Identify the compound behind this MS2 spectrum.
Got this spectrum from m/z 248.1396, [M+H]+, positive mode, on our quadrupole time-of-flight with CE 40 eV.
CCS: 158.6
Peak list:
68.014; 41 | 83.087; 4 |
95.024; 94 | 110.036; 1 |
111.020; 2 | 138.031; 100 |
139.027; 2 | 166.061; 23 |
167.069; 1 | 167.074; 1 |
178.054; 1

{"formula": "C13H17N3O2", "smiles": "CCn1cc(C#N)c(=O)n(CC2CCCC2)c1=O"}
